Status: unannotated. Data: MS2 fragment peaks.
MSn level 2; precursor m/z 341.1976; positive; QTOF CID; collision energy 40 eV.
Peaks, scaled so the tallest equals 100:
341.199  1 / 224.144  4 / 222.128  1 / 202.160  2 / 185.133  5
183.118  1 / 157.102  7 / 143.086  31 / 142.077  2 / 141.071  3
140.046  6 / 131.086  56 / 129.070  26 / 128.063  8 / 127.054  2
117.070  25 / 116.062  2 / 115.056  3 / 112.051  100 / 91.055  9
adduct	[M+H]+
formula	C19H24N4O2
smiles	Cn1cnn(CC(=O)N2CCCC2C2CCCc3ccccc32)c1=O
